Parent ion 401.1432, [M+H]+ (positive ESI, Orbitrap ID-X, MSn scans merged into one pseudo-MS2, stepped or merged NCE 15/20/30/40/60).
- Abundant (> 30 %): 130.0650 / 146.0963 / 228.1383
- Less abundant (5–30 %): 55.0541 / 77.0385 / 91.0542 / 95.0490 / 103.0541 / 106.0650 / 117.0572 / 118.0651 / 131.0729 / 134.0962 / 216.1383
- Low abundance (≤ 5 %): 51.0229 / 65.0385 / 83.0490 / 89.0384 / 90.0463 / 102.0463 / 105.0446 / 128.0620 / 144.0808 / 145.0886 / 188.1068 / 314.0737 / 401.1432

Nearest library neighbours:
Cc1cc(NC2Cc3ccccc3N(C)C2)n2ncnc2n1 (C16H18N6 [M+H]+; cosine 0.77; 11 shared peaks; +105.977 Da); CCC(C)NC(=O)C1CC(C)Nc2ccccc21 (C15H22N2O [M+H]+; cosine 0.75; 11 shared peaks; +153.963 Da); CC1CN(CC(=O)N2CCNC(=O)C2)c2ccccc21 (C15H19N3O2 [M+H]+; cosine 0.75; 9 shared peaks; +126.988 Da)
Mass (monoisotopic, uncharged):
400.1354
Proposed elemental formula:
C22H22ClFN2O2
Annotated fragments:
228.1383 C15H18NO+, 146.0963 C10H12N+, 131.0729 C9H9N+, 130.0650 C9H8N+, 55.0541 C4H7+
Determine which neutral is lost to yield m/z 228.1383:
C7H5ClFNO
Compound:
2-CHLORO-N-[(1-CYCLOBUTANECARBONYL-1,2,3,4-TETRAHYDROQUINOLIN-6-YL)METHYL]-5-FLUOROBENZAMIDE
Proposed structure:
O=C(NCc1ccc2c(c1)CCCN2C(=O)C1CCC1)c1cc(F)ccc1Cl
